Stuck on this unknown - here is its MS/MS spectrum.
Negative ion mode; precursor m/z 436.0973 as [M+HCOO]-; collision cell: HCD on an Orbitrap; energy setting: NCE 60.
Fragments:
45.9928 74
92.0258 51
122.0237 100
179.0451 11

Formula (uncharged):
C21H17N3O3S
Structure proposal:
CN(C(=O)c1cccc([N+](=O)[O-])c1)C(c1cccs1)c1c[nH]c2ccccc12
